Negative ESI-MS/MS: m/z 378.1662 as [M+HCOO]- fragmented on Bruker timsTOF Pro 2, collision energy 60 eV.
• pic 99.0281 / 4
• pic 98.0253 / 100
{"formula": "C17H23N3O4", "rdbe": "8", "smiles": "O(CC)c1ccc(N2CC(C(=O)NCCNC(C)=O)CC2=O)cc1"}
